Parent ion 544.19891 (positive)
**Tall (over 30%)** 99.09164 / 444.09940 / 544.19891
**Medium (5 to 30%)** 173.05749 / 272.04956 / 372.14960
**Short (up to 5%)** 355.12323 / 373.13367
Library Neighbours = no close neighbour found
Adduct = [M+H]+
Candidate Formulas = C27H28F3N5O2S (+0.1 ppm), C26H32F3NO6S (+2.6 ppm), C21H33N7O6S2 (-3.2 ppm), C27H34ClN5OS2 (+4.2 ppm); 229 CHNOPSFCl formulas within 5 ppm
Formula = C27H28F3N5O2S
Fragments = 444.09940 C22H17F3N3O2S+, 173.05749 C9H8F3+, 99.09164 C5H11N2+
Smiles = CC(Oc1cc(-n2cnc3ccc(CN4CCN(C)CC4)cc32)sc1C(N)=O)c1ccccc1C(F)(F)F
Instrument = Orbitrap ID-X
Collision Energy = 20% (normalized)
